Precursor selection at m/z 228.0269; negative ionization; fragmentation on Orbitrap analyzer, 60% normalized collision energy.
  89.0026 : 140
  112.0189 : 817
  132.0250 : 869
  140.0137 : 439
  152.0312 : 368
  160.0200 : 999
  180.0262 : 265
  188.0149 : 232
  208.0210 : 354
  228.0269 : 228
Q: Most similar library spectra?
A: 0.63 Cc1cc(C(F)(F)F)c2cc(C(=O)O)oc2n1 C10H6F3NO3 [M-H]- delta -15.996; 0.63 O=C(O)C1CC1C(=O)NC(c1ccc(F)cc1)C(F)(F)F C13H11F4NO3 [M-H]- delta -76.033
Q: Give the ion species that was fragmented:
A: [M-H]-
Q: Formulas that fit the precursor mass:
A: C8H11N3OS2 (-0.8 ppm), C13H5F2NO (+1.1 ppm), C7H7N3O6 (+3.0 ppm), C10H6F3NO2 (-3.9 ppm), C5H9F2N3O3S (+4.0 ppm); 10 CHNOPSFCl formulas within 5 ppm
Q: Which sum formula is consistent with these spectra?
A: C10H6F3NO2
Q: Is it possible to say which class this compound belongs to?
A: Phenylpropanoids and polyketides / Coumarins and derivatives
Q: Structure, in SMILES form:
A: Nc1ccc2c(C(F)(F)F)cc(=O)oc2c1
